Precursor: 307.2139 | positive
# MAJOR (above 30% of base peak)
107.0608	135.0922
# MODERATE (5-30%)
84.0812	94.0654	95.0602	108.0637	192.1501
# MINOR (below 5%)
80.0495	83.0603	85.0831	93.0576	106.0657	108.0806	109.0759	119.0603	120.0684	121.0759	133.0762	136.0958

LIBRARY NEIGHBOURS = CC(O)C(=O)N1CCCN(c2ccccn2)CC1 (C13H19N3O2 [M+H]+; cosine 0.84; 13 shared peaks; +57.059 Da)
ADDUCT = [M+H]+
CANDIDATE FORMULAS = C15H31ClN2O2 (-2.6 ppm), C16H26N4O2 (+3.4 ppm), C15H30O6 (+7.8 ppm), C21H26N2 (-9.7 ppm); 12 CHNOPSFCl formulas within 10 ppm
FORMULA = C16H26N4O2
FRAGMENTS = 192.1501 C11H18N3+, 135.0922 C8H11N2+, 107.0608 C6H7N2+, 95.0602 C5H7N2+, 94.0654 C6H8N+, 84.0812 C5H10N+, 83.0603 C4H7N2+, 80.0495 C5H6N+
DIAGNOSTIC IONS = 84.0812 = tetrahydropyridinium (piperidine type)
SMILES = CC(C(=O)N1CCOCC1)N1CCC(c2cnn(C)c2)CC1
INSTRUMENT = Bruker timsTOF Pro 2
COLLISION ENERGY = 60 eV
CCS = 179.3
